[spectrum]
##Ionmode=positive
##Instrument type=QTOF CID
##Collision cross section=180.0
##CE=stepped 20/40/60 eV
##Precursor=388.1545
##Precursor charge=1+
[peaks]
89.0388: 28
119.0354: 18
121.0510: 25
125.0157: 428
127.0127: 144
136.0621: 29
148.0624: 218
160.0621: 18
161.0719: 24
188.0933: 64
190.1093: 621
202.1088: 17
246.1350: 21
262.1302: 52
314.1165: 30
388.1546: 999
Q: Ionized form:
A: [M+H]+
Q: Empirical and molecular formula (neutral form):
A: C19H22ClN5O2
Q: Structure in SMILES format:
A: OC(COCc1ccccc1Cl)Cn1cnc2c(N3CCCC3)ncnc21
